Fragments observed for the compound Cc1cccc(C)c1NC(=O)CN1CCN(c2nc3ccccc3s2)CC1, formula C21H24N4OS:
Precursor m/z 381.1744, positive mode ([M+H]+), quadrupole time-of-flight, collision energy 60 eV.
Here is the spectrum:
1) 80.0500, 97 <C5H6N+>
2) 82.0656, 112 <C5H8N+>
3) 109.0111, 208
4) 117.0579, 58 <C8H7N+>
5) 124.0225, 57
6) 134.0066, 49 <C7H4NS+>
7) 134.0971, 46 <C9H12N+>
8) 136.0225, 236 <C7H6NS+>
9) 150.0382, 353
10) 151.0337, 282 <C7H7N2S+>
11) 161.0174, 36 <C8H5N2S+>
12) 163.0340, 104 <C8H7N2S+>
13) 175.0334, 86 <C9H7N2S+>
14) 177.0490, 1000 <C9H9N2S+>
15) 189.0487, 104 <C10H9N2S+>
16) 203.0644, 258 <C11H11N2S+>
Ion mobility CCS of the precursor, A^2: 197.1
